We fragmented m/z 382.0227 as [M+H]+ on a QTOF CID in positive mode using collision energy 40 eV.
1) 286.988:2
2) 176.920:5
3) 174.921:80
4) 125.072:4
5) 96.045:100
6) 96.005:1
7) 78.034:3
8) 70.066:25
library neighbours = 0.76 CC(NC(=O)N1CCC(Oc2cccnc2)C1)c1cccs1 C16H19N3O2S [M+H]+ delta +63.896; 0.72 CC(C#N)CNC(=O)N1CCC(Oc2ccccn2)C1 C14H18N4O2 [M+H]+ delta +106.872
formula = C15H16BrN3O2S
fragments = 174.921 C5H4BrS+; 96.045 C5H6NO+; 70.066 C4H8N+
diagnostic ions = 70.066 = pyrrolinium (proline/pyrrolidine immonium)
smiles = O=C(NCc1cc(Br)cs1)N1CCC(Oc2ccncc2)C1
